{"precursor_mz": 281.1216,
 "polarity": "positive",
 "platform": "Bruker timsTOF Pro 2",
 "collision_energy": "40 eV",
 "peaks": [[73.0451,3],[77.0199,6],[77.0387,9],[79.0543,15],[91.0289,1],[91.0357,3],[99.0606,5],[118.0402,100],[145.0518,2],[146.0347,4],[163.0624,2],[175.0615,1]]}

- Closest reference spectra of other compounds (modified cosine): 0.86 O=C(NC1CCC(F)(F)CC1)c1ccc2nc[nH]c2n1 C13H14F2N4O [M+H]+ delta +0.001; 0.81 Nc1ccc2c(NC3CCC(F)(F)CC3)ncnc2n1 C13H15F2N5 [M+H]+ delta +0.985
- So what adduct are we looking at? [M+H]+
- Candidate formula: C13H14F2N4O
- Fragment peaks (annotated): 118.0402 C6H4N3+; 79.0543 C6H7+; 77.0387 C6H5+
- Best-matching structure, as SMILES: CC1(C)C(CNC(=O)c2ncnc3[nH]ccc23)C1(F)F
